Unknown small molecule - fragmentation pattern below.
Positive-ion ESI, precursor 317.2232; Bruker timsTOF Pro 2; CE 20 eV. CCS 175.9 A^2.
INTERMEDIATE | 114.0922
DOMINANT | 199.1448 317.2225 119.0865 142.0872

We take [M+H]+, so the intact neutral weighs 317.2232 - 1.0073 = 316.2159 Da.
Filtering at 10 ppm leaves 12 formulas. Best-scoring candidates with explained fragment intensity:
C16H29FN2O3 -0.9 ppm, 69%
C19H28N2O2 +2.7 ppm, 100%
C12H25FN8O +7.6 ppm, 84%
C16H32N2O2S -8.0 ppm, 69%
The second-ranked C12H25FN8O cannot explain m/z 142.0872, whereas C19H28N2O2 assigns it as C7H12NO2+.
On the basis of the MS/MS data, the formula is C19H28N2O2 (+2.7 ppm; 7 rings and double bonds).
How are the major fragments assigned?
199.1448 C10H19N2O2+, loss of C9H10
142.0872 C7H12NO2+, loss of C12H17N
119.0865 C9H11+, loss of C10H18N2O2
114.0922 C6H12NO+, loss of C13H17NO
Explained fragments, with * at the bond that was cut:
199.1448 *N1CCC(C(O)C(=O)NC2CC2)CC1
119.0865 *C(C)c1ccccc1C
114.0922 *C(O)C1CCN(*)CC1
Confirmed: Cc1ccccc1C(C)N1CCC(C(O)C(=O)NC2CC2)CC1 (C19H28N2O2).
Note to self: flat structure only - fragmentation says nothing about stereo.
